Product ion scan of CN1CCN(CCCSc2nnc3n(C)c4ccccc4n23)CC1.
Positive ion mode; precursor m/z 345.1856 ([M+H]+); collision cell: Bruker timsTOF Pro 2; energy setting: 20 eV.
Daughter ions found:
m/e                relative abundance label
113.108            68                 C6H13N2+
141.139            1000               C8H17N2+
245.086            136                C12H13N4S+
345.186            770                C17H25N6S+
Collision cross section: 180.2
